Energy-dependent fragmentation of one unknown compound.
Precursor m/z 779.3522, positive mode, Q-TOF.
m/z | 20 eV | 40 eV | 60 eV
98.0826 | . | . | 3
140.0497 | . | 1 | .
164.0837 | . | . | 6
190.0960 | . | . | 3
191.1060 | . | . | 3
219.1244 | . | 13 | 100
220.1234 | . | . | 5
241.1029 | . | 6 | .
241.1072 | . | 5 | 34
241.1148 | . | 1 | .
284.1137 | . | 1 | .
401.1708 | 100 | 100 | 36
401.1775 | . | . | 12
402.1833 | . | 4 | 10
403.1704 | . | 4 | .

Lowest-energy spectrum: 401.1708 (C20H22N6NaO2+) on top. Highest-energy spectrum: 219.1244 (C11H15N4O+) on top.
- Precursor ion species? [2M+Na]+
- Formula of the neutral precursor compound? C20H22N6O2
- What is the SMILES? Cc1ccc(-c2noc(CN3CCN(C(=O)c4cnc(C)cn4)CC3)n2)cc1
